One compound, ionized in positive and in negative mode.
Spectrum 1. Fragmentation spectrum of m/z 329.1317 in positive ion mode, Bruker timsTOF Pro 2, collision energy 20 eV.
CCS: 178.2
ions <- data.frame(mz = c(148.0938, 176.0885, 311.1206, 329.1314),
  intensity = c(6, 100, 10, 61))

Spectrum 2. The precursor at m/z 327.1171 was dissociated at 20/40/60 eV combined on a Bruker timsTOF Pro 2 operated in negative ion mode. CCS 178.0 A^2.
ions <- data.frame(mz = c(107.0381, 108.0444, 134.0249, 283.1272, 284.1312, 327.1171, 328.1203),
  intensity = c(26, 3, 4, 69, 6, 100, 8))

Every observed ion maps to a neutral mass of 328.1244 from 329.1317 as [M+H]+; 328.1244 from 327.1171 as [M-H]-.
Chemical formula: C15H18F2N2O4. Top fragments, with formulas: from the [M+H]+ precursor, 311.1206 C15H17F2N2O3+; 176.0885 C8H12F2NO+; 148.0938 C7H12F2N+. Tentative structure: O=C(O)c1cc(NC(=O)C2CCN(CC(F)F)CC2)ccc1O. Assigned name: 5-[1-(2,2-difluoroethyl)piperidine-4-amido]-2-hydroxybenzoic acid.
